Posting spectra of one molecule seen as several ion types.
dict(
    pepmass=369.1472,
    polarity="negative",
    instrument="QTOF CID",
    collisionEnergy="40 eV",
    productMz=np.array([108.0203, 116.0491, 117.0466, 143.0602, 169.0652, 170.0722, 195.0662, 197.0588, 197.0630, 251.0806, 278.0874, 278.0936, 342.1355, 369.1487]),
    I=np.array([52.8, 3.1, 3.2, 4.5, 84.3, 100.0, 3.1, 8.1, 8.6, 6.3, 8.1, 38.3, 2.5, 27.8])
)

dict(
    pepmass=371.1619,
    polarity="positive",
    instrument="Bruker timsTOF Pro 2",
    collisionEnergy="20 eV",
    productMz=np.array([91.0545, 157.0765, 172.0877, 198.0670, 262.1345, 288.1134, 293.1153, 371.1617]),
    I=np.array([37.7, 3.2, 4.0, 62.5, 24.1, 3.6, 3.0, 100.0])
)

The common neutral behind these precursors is 370.1545 from 369.1472 as [M-H]-, 370.1546 from 371.1619 as [M+H]+.
Deduce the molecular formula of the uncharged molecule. C21H18N6O. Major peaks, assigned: from the [M+H]+ precursor, 198.0670 C11H8N3O+, 172.0877 C10H10N3+, 157.0765 C10H9N2+, 91.0545 C7H7+. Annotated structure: O=C(Nc1cnn(Cc2ccccc2)c1)c1ccc(Nc2ncccn2)cc1.
